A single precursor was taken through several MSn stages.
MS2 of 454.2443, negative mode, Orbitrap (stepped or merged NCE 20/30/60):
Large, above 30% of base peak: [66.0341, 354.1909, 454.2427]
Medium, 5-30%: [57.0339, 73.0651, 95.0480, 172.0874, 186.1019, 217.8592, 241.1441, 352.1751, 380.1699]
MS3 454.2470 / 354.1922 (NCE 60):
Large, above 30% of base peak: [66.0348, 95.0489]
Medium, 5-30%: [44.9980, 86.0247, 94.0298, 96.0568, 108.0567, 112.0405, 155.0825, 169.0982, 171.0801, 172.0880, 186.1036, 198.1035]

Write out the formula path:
C24H32N5O4-, minus C5H8O2 gives C19H24N5O2-
1. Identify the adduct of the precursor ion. [M-H]-
2. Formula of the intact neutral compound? C24H33N5O4
3. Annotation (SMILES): Cc1cc(N2CCN(C3CC(C(=O)O)N(C(=O)OC(C)(C)C)C3)CC2)n(-c2ccccc2)n1
